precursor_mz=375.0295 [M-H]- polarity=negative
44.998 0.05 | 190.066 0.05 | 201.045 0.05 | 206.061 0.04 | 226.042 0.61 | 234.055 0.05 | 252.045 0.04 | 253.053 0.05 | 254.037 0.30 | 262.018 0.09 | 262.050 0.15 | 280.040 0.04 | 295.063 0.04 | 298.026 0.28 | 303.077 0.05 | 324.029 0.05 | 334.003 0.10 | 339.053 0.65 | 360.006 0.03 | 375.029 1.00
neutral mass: 376.0381
candidate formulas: C18H17O3PS2 (+2.9 ppm), C17H10F6OS (+3.0 ppm), C18H14Cl2N2O3 (-3.6 ppm); 100 CHNOPSFCl formulas within 5 ppm
formula: C18H14Cl2N2O3
neutral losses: ClH (hydrogen chloride) to 339.053
class: Benzene and substituted derivatives / Benzoic acids and derivatives
smiles: c1(-c2c(C)noc2C)cc(Cl)c(Nc2ccccc2C(=O)O)c(Cl)c1
name: FB23
instrument: Orbitrap ID-X, MSn scans merged into one pseudo-MS2
collision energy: NCE 20/30/40/60 merged
